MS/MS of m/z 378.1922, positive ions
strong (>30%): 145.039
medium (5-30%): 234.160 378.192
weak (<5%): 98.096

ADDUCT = [M+H]+
FORMULA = C21H23N5O2
PRECURSOR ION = C21H24N5O2+
FRAGMENTS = 234.160 C13H20N3O+, 145.039 C8H5N2O+, 98.096 C6H12N+
GROUPS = amide, benzene ring, piperidine, imidazole
SMILES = O=C(c1ccc2nc[nH]c2c1)N1CCC(Cn2nc3c(cc2=O)CCC3)CC1
INSTRUMENT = Orbitrap ID-X
COLLISION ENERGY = NCE 30%
